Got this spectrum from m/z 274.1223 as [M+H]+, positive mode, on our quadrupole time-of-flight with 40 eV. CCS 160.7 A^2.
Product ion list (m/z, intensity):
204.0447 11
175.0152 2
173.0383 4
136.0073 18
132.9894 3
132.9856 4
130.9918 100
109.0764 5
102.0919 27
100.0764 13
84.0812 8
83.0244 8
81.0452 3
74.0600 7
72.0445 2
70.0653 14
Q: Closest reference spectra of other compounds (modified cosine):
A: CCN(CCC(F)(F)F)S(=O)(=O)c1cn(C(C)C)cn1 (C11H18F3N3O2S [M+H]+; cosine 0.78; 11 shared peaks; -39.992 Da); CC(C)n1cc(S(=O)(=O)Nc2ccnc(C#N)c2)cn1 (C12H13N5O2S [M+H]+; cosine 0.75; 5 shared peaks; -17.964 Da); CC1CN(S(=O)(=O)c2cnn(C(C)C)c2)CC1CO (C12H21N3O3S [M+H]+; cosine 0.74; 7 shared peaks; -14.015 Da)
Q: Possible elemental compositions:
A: C9H13F2N7O (+0.2 ppm), C11H19N3O3S (+1.1 ppm), C16H16FNO2 (-5.4 ppm); 26 CHNOPSFCl formulas within 10 ppm
Q: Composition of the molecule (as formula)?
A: C11H19N3O3S
Q: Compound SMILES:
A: CC(C)n1cc(S(=O)(=O)N2CCCOCC2)cn1
